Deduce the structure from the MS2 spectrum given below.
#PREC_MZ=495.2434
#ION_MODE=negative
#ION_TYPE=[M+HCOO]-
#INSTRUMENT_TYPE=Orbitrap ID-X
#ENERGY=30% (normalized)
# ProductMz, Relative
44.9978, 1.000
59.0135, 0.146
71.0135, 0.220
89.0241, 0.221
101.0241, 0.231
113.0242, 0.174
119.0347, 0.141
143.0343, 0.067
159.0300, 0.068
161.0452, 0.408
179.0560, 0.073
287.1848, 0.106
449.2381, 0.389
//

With [M+HCOO]- as the ion type, we get M = 495.2434 - 44.9982 = 450.2452.
Tolerance 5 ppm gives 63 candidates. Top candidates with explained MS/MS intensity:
C18H30N10O4 +0.1 ppm, 100%
C22H39FO6S +0.1 ppm, 100%
C20H33F3N4O4 -0.4 ppm, 100%
C21H38O10 -2.9 ppm, 100%
Result: C21H38O10 (-2.9 ppm, RDBE 3). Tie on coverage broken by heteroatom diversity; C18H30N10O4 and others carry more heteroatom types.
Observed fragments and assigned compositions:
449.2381 C21H37O10-, loss of formic acid from the adduct (CH2O2)
161.0452 C6H9O5-, loss of C16H30O7
119.0347 C4H7O4-, loss of C18H32O8
113.0242 C5H5O3-, loss of C17H34O9; hexuronic-acid or hexose ring fragment
101.0241 C4H5O3-, loss of C18H34O9
89.0241 C3H5O3-, loss of C19H34O9
71.0135 C3H3O2-, loss of C19H36O10
59.0135 C2H3O2-, loss of C20H36O10; acetate or sugar cross-ring ion
44.9978 CHO2-, loss of C21H38O10
Parts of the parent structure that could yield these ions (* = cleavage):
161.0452 *C1OC(CO)C(O)C(O)C1O
119.0347 *OC(CO)C(O)C(*)O
101.0241 *C(O)C(O)C(*)CO
Which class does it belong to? Lipids and lipid-like molecules > Prenol lipids > Terpene glycosides
Conclusion: Atractyloside B, C21H38O10, CC(C)(OC1OC(CO)C(O)C(O)C1O)C1CCC(O)(CO)C2CC(O)C(C)(O)C2C1.
